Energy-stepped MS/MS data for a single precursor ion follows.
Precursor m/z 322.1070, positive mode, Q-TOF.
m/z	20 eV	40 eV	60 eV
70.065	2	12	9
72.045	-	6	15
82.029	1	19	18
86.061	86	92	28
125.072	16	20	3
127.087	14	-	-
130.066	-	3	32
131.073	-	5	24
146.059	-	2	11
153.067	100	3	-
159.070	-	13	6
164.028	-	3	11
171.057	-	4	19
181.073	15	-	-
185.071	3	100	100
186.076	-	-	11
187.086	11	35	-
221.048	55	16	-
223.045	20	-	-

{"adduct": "[M+H]+", "formula": "C14H16ClN5O2", "smiles": "Cc1ccc(NC(=O)c2cn(CC(=O)N(C)C)nn2)cc1Cl", "name": "N-(3-chloro-4-methylphenyl)-1-[(dimethylcarbamoyl)methyl]-1H-1,2,3-triazole-4-carboxamide"}
